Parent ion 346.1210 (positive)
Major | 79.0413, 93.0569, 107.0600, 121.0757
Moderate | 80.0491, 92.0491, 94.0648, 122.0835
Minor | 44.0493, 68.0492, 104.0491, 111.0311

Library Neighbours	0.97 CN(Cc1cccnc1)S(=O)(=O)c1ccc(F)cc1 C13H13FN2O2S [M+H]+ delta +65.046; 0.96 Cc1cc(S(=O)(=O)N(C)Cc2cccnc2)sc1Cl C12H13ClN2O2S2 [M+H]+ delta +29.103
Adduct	[M+H]+
Formula	C17H19N3O3S
Precursor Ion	C17H20N3O3S+
Smiles	C(c1cccnc1)N(C)S(=O)(=O)c1ccc2c(c1)CCCC(=O)N2
Instrument	Orbitrap ID-X
Collision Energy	NCE 60%
